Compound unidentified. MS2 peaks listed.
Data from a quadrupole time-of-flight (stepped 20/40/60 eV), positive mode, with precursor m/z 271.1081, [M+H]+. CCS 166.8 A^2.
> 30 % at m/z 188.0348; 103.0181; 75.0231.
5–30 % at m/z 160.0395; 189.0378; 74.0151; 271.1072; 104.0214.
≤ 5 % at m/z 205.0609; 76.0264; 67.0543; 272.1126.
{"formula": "C15H14N2O3", "smiles": "CN1C(=O)c2ccc(C(=O)N3CC4(CC4)C3)cc2C1=O"}
